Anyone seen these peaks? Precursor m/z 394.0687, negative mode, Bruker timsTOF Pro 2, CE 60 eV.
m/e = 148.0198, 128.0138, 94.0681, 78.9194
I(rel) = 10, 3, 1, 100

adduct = [M-H]-
neutral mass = 395.0757
formula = C16H19BrFN5O
precursor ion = C16H18BrFN5O-
fragments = 128.0138 C8H2NO-; 78.9194 Br-
smiles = O=C(NCc1cc(F)ccc1Br)N1CCCC(Cn2ccnn2)C1
